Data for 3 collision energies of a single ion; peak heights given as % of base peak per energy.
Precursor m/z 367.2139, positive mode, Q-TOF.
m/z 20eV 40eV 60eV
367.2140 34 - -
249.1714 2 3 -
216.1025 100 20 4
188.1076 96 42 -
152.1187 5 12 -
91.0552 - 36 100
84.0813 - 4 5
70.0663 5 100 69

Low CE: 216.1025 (C13H14NO2+) most intense. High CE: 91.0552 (C7H7+) most intense.
- Ionized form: [M+H]+
- Which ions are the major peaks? 216.1025 C13H14NO2+, 188.1076 C12H14NO+, 152.1187 C8H14N3+, 91.0552 C7H7+, 70.0663 C4H8N+
- Anyone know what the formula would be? C21H26N4O2
- Can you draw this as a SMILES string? O=C(C1CCCN1C(=O)Cc1ccccc1)N1CCC(n2cccn2)CC1
